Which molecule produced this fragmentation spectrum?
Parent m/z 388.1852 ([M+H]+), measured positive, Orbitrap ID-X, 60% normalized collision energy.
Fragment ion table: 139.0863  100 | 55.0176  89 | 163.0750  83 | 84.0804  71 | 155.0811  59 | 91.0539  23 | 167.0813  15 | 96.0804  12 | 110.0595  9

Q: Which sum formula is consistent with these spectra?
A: C20H25N3O5
Q: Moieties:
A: amide; imide; urea; benzene ring
Q: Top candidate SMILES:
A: O=C(CCN1C(=O)NC2(CCCC2)C1=O)NCCc1ccc2c(c1)OCCO2
